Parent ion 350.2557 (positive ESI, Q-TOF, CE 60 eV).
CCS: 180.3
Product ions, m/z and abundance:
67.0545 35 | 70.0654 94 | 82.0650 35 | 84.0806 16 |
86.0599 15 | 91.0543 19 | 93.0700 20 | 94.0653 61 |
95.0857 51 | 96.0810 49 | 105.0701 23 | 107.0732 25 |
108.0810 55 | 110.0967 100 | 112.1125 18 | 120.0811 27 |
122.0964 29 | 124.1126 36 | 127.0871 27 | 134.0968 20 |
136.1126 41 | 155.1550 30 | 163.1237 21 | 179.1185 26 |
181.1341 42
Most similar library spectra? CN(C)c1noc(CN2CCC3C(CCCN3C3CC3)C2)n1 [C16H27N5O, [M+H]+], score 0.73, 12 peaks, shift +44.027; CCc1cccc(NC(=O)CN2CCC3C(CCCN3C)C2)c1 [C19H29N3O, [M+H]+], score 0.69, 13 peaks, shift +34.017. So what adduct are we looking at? [M+H]+. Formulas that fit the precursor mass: C15H32FN5O3 (-1.4 ppm), C18H31N5O2 (+1.9 ppm), C16H30F3N5 (+8.9 ppm), C18H36FNO2S (+9.6 ppm); 12 CHNOPSFCl formulas within 10 ppm. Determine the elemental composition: C18H31N5O2. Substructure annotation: tertiary amine; urea; piperidine. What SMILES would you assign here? N1(C)CCC2C(CCCN2C(=O)NCCCc2nc(C(C)C)no2)C1. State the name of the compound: 6-methyl-N-{3-[3-(propan-2-yl)-1,2,4-oxadiazol-5-yl]propyl}-decahydro-1,6-naphthyridine-1-carboxamide.
